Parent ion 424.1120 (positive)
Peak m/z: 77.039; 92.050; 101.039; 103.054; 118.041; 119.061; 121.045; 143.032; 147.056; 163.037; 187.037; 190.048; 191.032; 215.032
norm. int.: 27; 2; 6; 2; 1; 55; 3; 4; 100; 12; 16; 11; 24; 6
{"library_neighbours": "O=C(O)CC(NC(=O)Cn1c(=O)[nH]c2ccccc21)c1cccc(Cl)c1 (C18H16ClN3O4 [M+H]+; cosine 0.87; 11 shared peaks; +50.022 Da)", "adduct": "[M+H]+", "formula": "C19H16F3N3O5", "precursor_ion": "C19H17F3N3O5+", "diagnostic_ions": "77.039 = phenyl", "groups": "carboxylic acid; amide; benzene ring; imidazole; trifluoromethyl", "smiles": "O=C(O)CC(NC(=O)Cn1c(=O)[nH]c2ccccc21)c1ccc(OC(F)(F)F)cc1", "name": "3-[2-(2-oxo-2,3-dihydro-1H-1,3-benzodiazol-1-yl)acetamido]-3-[4-(trifluoromethoxy)phenyl]propanoic acid", "instrument": "Bruker timsTOF Pro 2", "collision_energy": "60 eV", "ccs": "198.7"}
